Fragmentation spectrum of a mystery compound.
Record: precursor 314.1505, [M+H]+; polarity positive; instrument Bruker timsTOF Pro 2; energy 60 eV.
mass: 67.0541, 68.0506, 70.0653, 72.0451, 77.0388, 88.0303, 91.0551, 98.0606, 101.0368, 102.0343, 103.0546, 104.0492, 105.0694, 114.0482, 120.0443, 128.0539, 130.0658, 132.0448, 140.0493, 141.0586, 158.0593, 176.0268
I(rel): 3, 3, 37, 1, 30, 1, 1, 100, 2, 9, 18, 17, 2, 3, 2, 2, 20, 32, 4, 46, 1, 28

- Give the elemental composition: C17H19N3O3
- Functional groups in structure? amide, lactam, nitrile, benzene ring
- SMILES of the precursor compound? N#Cc1ccc(OC2CN(C(=O)CC3CCCC(=O)N3)C2)cc1
